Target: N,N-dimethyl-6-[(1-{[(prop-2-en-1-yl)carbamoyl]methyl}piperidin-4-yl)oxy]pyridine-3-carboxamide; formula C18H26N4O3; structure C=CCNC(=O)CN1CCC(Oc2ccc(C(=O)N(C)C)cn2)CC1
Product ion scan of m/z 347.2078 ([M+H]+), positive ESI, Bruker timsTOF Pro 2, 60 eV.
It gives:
mass/charge | int (%)
--- | ---
68.049 | 6
70.065 | 26
81.057 | 8
84.081 | 14
96.081 | 100
124.040 | 5
124.076 | 5
167.081 | 8
Ion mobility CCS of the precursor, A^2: 199.9
